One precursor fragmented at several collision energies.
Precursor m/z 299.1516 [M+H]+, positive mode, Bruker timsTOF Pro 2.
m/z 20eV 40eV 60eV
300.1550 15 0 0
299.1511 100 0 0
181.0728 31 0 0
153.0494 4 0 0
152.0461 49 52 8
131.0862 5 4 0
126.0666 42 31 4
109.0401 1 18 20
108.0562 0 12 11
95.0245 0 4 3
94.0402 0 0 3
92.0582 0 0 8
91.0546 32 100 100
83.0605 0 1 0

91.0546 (C7H7+) becomes the base peak at high energy, while 299.1511 (C16H19N4O2+) holds that role at low energy.
- Assigned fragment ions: 181.0728 C7H9N4O2+, 152.0461 C6H6N3O2+, 126.0666 C5H8N3O+, 109.0401 C5H5N2O+, 108.0562 C5H6N3+, 91.0546 C7H7+
- Neutral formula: C16H18N4O2
- Elucidated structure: C1(C)CN(C(=O)Nc2ccnc(OC)n2)C1c1ccccc1
